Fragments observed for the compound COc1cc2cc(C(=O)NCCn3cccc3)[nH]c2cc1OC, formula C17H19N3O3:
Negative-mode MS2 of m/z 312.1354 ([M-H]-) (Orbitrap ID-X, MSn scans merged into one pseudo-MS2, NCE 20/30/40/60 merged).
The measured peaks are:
strong (>30%): 118.030 [C7H4NO-] 146.025 282.088 [C15H12N3O3-]
medium (5-30%): 64.019 [C4H2N-] 90.035 [C6H4N-] 160.040 [C9H6NO2-] 254.093 [C14H12N3O2-] 297.112 [C16H15N3O3-]
